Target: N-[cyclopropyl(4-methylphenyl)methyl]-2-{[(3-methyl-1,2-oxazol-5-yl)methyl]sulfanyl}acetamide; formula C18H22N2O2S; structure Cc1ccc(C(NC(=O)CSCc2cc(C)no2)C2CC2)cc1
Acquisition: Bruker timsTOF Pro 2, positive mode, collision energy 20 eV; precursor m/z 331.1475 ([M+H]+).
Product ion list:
105.0705:21 142.0326:30 145.1018:381 162.1282:999 170.0277:158 187.0541:257 331.1479:224
CCS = 174.9
